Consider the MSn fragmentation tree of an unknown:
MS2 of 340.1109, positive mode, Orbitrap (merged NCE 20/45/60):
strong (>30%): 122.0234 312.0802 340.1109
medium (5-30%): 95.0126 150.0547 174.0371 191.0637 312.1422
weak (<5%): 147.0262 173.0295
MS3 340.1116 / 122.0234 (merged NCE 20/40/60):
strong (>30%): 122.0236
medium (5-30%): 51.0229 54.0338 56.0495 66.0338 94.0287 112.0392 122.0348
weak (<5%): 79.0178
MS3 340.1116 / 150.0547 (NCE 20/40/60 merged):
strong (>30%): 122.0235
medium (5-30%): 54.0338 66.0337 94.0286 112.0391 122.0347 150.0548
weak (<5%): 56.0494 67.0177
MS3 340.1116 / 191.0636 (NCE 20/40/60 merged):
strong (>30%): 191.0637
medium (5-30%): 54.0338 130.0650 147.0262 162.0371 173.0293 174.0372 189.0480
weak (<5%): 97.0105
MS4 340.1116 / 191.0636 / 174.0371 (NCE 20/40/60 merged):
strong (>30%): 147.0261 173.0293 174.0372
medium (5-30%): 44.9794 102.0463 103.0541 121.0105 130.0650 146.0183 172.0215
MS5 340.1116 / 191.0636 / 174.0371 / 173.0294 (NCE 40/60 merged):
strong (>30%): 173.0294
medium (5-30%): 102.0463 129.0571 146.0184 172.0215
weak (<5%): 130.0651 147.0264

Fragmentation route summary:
C18H18N3O2S+, minus C12H14N2S gives C6H4NO2+
C18H18N3O2S+, minus C10H10N2S gives C8H8NO2+
C18H18N3O2S+, minus C8H7NO2 gives C10H11N2S+, minus H3N gives C10H8NS+, minus H gives C10H7NS+
ADDUCT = [M+H]+
FORMULA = C18H17N3O2S
SMILES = CCOc1ccc(C(=O)NCc2cncc(-c3cccs3)c2)cn1
